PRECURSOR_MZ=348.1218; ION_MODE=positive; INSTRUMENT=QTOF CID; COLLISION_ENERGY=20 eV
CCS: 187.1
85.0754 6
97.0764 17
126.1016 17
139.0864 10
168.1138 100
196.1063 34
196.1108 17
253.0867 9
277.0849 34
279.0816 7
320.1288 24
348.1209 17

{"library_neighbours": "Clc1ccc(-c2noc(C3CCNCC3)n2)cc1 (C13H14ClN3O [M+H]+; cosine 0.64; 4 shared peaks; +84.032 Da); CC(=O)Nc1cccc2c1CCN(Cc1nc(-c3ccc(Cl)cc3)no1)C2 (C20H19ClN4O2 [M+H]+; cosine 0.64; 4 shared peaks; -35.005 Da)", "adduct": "[M+H]+", "neutral_mass": "347.1149", "formula": "C16H18ClN5O2", "precursor_ion": "C16H19ClN5O2+", "fragments": "320.1288 C15H19ClN5O+; 277.0849 C13H14ClN4O+; 168.1138 C8H14N3O+; 126.1016 C6H12N3+; 97.0764 C5H9N2+", "smiles": "O=C1CC2(CNC2)N(Cc2nc(-c3cccc(Cl)c3)no2)CCN1"}
